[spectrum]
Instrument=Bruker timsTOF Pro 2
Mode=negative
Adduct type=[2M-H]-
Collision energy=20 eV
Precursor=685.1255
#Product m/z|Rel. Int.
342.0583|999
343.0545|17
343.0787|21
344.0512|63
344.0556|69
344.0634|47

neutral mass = 343.0645
formula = C15H18ClNO4S
precursor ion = C30H35Cl2N2O8S2-
